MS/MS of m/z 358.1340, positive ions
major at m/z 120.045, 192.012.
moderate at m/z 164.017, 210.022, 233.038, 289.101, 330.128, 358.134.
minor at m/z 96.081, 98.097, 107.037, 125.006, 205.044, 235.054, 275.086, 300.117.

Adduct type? [M+H]+
Molecular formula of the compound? C17H19N5O2S
Any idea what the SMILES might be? Cc1ccc(-c2nc(C(=O)N3CCCC(Cn4ccnn4)C3)cs2)o1
MS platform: Bruker timsTOF Pro 2
Which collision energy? stepped 20/40/60 eV
Collision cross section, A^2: 180.5
